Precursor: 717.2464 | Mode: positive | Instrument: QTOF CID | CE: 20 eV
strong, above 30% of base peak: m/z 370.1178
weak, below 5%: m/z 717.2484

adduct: [2M+Na]+
formula: C17H18FN3O4
precursor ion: C34H36F2N6NaO8+
